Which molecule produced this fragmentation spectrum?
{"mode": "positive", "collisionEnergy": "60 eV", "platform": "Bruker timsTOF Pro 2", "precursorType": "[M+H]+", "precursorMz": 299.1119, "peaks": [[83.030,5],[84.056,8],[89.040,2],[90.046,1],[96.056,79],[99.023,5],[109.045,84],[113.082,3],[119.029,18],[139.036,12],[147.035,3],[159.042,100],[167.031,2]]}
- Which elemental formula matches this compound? C13H13F3N4O
- Please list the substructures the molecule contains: amide; benzene ring; trifluoromethyl
- Report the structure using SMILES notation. Cc1nc(CNC(=O)Cc2cccc(C(F)(F)F)c2)n[nH]1
